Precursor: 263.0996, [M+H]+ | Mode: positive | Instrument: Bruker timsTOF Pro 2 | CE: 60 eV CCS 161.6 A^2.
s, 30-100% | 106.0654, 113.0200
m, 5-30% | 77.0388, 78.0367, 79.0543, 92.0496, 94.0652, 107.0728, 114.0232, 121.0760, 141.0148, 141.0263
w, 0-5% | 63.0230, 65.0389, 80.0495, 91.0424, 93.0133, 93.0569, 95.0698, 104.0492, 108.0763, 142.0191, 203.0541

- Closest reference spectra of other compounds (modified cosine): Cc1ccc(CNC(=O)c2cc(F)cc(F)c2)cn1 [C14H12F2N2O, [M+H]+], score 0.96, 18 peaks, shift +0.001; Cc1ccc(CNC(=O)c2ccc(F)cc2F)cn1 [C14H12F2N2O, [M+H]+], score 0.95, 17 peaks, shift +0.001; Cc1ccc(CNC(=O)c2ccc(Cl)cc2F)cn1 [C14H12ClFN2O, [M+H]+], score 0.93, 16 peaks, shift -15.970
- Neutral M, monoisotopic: 262.0918
- Top-ranked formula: C14H12F2N2O
- Major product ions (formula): 141.0148 C7H3F2O+, 121.0760 C7H9N2+, 113.0200 C6H3F2+, 107.0728 C7H9N+, 106.0654 C7H8N+, 94.0652 C6H8N+, 92.0496 C6H6N+, 77.0388 C6H5+
- Key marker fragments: 77.0388 = phenyl
- Which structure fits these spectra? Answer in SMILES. Cc1ccc(CNC(=O)c2ccc(F)c(F)c2)cn1
- What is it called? 3,4-difluoro-N-[(6-methylpyridin-3-yl)methyl]benzamide
